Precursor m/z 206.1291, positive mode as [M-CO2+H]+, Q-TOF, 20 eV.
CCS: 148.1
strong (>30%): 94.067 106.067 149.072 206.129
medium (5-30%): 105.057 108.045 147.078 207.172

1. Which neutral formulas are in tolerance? C12H15N3O3 (+1.3 ppm), C7H15F4N3O2 (+6.5 ppm), C12H18ClF2N (+8.3 ppm), C12H15F4N (-9.7 ppm); 10 CHNOPSFCl formulas within 10 ppm
2. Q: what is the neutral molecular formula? C12H15N3O3
3. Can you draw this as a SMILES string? CN1CC(C(=O)NCc2ncccc2O)CC1=O
